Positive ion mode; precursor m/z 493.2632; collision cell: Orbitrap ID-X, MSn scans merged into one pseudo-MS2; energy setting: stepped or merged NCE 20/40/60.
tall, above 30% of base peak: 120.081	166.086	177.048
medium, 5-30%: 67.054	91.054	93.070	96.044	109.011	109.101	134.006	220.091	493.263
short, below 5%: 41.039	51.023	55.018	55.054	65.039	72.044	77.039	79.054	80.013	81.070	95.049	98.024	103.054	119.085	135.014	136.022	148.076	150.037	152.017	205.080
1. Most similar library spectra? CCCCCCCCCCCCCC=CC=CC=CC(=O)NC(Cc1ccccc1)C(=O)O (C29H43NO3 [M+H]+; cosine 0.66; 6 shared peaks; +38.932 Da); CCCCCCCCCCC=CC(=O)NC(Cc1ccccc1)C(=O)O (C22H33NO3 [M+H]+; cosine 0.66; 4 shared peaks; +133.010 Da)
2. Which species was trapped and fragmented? [M+H]+
3. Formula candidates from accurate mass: C28H36N4O2S (+0.1 ppm), C23H40O11 (-2.3 ppm), C27H38ClF5 (-4.7 ppm); 100 CHNOPSFCl formulas within 5 ppm
4. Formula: C28H36N4O2S
5. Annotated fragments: 177.048 C9H9N2S+, 166.086 C9H12NO2+, 120.081 C8H10N+
6. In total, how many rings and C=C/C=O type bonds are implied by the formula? 13
